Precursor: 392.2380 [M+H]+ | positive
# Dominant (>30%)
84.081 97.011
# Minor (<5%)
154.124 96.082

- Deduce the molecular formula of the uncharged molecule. C21H33N3O2S
- Peak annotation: 97.011 C5H5S+; 84.081 C5H10N+
- Neutral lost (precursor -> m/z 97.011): C16H29N3O2
- Any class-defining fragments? 84.081 = tetrahydropyridinium (piperidine type)
- Ring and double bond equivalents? 7
- Proposed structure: c1ccsc1CN1CCCC(CNC(=O)C2CCCCN2C(=O)C(C)C)C1
- Identify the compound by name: 1-(2-methylpropanoyl)-N-({1-[(thiophen-2-yl)methyl]piperidin-3-yl}methyl)piperidine-2-carboxamide
- Instrument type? Bruker timsTOF Pro 2
- CE: 60 eV
- CCS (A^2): 192.3
